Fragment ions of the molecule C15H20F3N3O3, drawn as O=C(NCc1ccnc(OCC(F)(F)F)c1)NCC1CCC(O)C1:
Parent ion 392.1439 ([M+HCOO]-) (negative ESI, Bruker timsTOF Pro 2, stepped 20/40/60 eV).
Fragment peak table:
```text
(93.0220;2)
(121.0402;4)
(140.0706;3)
(145.0401;3)
(165.0465;8)
(176.0321;4)
(185.0540;9)
(205.0590;10)
(326.1307;26)
(346.1387;100)
(392.1433;26)
```
